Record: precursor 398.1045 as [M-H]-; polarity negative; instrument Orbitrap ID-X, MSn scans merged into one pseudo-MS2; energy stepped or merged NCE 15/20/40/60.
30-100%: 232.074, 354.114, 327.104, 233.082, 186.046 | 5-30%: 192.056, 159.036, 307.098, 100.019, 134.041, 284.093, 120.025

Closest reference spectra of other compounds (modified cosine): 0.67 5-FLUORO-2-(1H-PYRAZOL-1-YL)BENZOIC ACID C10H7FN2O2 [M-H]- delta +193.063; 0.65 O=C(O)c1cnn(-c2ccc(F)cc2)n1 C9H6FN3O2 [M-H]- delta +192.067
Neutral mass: 399.1132
Assigned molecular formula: C22H14FN5O2
Calculated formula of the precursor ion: C22H13FN5O2-
Annotation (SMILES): O=C(O)c1ccc(-c2cnc3ncc(Cc4ccc5ncccc5c4)n3n2)cc1F
